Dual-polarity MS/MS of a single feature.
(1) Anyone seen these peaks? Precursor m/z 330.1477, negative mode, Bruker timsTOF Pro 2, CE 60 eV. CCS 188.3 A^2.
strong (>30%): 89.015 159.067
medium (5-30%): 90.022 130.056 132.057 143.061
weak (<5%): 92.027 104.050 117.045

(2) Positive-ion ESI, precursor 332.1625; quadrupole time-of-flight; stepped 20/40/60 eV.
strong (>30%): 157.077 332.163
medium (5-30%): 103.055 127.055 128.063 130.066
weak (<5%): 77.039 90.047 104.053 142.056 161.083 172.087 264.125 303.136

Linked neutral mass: 331.1550 from 330.1477 as [M-H]-, 331.1552 from 332.1625 as [M+H]+
Q: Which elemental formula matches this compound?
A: C18H17N7
Q: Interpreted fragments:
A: from the [M+H]+ precursor, 264.125 C15H14N5+; 157.077 C10H9N2+; 90.047 C7H6+; 77.039 C6H5+
Q: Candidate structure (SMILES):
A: c1cnn(-c2ccc(CNc3ccc4nnc(C5CC5)n4n3)cc2)c1
